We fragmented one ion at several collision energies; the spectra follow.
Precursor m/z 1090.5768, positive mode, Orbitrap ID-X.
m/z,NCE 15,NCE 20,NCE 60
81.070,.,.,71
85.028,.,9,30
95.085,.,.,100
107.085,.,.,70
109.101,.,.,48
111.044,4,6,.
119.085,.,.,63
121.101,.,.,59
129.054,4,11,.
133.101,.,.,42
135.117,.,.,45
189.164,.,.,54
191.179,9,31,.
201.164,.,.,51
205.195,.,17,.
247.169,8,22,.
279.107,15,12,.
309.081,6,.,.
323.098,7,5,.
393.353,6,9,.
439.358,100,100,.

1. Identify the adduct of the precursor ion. [M+NH4]+
2. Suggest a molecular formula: C53H84O22
3. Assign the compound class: Terpene glycosides
4. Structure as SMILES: CC1OC(OC2C(O)COC(OC3C(OC4CCC5(C)C(CCC6(C)C5CC=C5C7CC(C)(C)CCC7(C(=O)OC7OC(CO)C(O)C(O)C7O)CCC56C)C4(C)C)OC(C(=O)O)C(O)C3O)C2O)C(O)C(O)C1O
